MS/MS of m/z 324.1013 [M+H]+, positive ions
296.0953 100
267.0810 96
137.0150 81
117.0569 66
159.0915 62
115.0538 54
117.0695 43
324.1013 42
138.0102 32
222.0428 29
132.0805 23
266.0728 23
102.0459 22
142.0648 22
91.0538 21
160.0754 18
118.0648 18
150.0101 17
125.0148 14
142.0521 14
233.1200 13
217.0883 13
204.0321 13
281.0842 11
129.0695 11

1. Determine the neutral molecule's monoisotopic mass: 323.0938
2. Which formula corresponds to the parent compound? C17H14ClN5
3. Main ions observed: 142.0648 C10H8N+, 137.0150 C8H6Cl+, 117.0569 C8H7N+, 115.0538 C9H7+, 102.0459 C8H6+
4. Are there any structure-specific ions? 125.0148 = chlorobenzyl; 91.0538 = benzyl/tropylium
5. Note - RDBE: 13
6. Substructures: benzene ring; aryl chloride
7. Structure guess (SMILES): Cc1ccc(C2C=C(c3ccc(Cl)cc3)Nc3nnnn32)cc1
8. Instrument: Orbitrap ID-X
9. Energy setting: merged NCE 20/30/60
